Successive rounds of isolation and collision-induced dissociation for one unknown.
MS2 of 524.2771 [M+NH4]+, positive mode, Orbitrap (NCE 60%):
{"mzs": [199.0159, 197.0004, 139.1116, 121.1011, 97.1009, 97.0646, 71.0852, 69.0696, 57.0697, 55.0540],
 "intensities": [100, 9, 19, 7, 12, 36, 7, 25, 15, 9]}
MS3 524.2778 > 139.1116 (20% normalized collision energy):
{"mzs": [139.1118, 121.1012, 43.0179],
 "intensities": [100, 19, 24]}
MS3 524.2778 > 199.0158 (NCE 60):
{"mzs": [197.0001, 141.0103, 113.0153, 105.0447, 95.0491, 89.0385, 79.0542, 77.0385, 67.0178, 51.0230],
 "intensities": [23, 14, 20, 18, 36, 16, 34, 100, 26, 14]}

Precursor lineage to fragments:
C28H43ClNO6+ -(C19H28ClNO5)-> C9H15O+
C28H43ClNO6+ -(C19H35NO3)-> C9H8ClO3+
FORMULA	C28H39ClO6
SMILES	CC(=CCc1c(O)c(Cl)c(C)c(C=O)c1O)C(CC1(C)C(C)CCC(=O)C1C)OC(=O)CC(C)C
NAME	Cylindrol A4
